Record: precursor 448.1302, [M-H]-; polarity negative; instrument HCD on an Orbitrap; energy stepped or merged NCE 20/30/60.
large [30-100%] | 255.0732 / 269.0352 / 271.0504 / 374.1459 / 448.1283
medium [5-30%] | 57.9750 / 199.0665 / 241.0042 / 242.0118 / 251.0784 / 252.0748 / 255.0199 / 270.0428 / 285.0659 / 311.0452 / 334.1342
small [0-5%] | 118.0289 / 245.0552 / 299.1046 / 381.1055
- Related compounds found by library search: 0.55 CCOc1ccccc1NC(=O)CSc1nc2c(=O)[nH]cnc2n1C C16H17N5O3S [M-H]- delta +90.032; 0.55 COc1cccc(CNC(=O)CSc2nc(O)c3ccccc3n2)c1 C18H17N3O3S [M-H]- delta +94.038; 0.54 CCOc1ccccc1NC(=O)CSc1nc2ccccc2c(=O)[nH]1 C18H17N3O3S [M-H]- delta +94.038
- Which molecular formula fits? C22H22F3N3O2S
- Formula, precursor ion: C22H21F3N3O2S-
- Identify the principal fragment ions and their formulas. 381.1055 C21H18FN2O2S-, 245.0552 C13H10FN2S-, 241.0042 C10H4F3N2S-, 199.0665 C12H8FN2-, 118.0289 C7H4NO-, 57.9750 CNS-
- Neutral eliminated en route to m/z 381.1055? CH3F2N
- RDBE: 12
- Present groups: amide; methoxy; nitrile; thioether; benzene ring; pyridine; trifluoromethyl
- Annotated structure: C(F)(F)(F)c1c(C#N)c(SCC(=O)NCc2ccc(OC)cc2)nc2c1CCCCC2
